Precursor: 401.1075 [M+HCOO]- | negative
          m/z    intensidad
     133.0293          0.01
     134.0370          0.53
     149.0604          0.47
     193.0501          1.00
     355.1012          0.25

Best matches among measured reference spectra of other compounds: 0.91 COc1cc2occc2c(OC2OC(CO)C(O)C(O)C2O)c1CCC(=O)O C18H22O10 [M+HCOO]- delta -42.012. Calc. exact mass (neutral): 356.1107. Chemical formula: C16H20O9. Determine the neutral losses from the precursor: CH2O2 (formic acid from the adduct) to 355.1012. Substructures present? carboxylic acid, alcohol, methoxy, glycoside, benzene ring. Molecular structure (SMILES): COc1ccc(C=CC(=O)O)c(OC2OC(CO)C(O)C(O)C2O)c1. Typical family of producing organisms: Asteraceae. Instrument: Orbitrap ID-X. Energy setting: stepped or merged NCE 15/20/60.
